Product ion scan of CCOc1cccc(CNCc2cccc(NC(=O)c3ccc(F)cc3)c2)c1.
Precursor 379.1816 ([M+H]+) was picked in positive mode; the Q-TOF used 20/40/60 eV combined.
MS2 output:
ProductMz	Abund %	Annotation
77.0390	15.7	C6H5+
79.0548	14.6	C6H7+
91.0547	17.3	C7H7+
95.0295	7.4	C6H4F+
107.0497	40.0	C7H7O+
123.0246	30.4	C7H4FO+
132.0451	47.1
135.0811	100.0
223.1121	8.1	C16H15O+
228.0823	27.6	C14H11FNO+
362.1556	33.6	C23H21FNO2+
379.1827	33.4	C23H24FN2O2+
